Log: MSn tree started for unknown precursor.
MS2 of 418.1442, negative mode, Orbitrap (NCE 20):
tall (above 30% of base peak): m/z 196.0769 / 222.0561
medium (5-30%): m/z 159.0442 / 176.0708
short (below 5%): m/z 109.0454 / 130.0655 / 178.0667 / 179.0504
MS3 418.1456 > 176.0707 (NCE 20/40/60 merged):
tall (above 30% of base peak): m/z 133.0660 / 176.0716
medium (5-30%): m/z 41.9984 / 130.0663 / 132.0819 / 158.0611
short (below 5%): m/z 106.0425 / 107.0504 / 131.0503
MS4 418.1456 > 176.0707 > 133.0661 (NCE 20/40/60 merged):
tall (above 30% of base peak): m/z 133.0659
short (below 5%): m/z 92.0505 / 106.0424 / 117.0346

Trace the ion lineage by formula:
C25H21FNO4- -(C15H11FO2)-> C10H10NO2- -(CHNO)-> C9H9O-
1. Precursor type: [M-H]-
2. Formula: C25H22FNO4
3. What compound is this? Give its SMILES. CC(Cc1ccccc1F)(NC(=O)OCC1c2ccccc2-c2ccccc21)C(=O)O
